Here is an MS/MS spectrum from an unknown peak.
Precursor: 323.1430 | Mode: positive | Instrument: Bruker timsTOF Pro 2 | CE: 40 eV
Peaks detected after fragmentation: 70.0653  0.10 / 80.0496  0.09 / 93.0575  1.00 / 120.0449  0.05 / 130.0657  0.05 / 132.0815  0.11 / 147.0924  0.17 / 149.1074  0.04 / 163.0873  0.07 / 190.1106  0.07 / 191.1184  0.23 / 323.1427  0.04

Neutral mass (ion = [M+H]+): 323.1430 - 1.0073 = 322.1357 Da.
Within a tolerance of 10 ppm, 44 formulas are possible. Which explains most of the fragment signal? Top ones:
C16H20ClFN4 -1.0 ppm, 100%
C14H16F2N6O +1.1 ppm, 100%
C16H22N2O3S +1.9 ppm, 100%
Fragments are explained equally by C16H22N2O3S and C16H20ClFN4; identified formula C16H22N2O3S (+1.9 ppm, RDBE 7).
Peak-by-peak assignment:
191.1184 C11H15N2O+, loss of C5H8O2S
190.1106 C11H14N2O+, loss of C5H9O2S
163.0873 C9H11N2O+, loss of C7H12O2S
147.0924 C9H11N2+, loss of C7H12O3S
132.0815 C9H10N+, loss of C7H13NO3S
130.0657 C9H8N+, loss of C7H15NO3S
93.0575 C6H7N+, loss of C10H16NO3S
80.0496 C5H6N+, loss of C11H17NO3S
70.0653 C4H8N+, loss of C12H15NO3S; pyrrolinium (proline/pyrrolidine immonium)
Result: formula C16H22N2O3S, SMILES O=C(CS(=O)(=O)C1CCCC1)N1CCCC1c1ccncc1
